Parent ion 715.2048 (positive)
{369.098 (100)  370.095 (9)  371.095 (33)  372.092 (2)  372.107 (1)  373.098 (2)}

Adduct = [2M+Na]+
Formula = C18H19ClN2O3
Instrument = Bruker timsTOF Pro 2
Collision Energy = 40 eV
Ccs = 260.6
